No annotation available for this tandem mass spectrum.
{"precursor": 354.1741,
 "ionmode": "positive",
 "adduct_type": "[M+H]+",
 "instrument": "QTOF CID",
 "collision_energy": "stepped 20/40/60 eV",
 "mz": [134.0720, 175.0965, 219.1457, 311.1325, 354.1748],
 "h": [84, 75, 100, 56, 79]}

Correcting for [M+H]+, the parent compound comes out at 354.1741 - 1.0073 = 353.1668 Da.
Formula: C19H20FN5O, +4.6 ppm, RDBE 12 (one of 45 candidates at 10 ppm).
Assigned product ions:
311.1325 C17H16FN4O+, loss of C2H5N
175.0965 C9H11N4+, loss of C10H10FNO
With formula C19H20FN5O, the structure that explains the spectrum is Cc1nnc(N2CCN(C(=O)Cc3ccccc3F)CC2)c(C#N)c1C.
